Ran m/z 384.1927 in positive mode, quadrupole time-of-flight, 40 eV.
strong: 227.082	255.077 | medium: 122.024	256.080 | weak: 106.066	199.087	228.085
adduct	[M+H]+
neutral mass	383.1845
fragments	255.077 C14H11N2O3+, 227.082 C13H11N2O2+, 122.024 C6H4NO2+, 106.066 C7H8N+
formula	C21H25N3O4
groups	amide, benzene ring, pyridine, morpholine
smiles	Cc1ccc(NC(=O)c2ccc(OC(C)C)nc2)cc1C(=O)N1CCOCC1
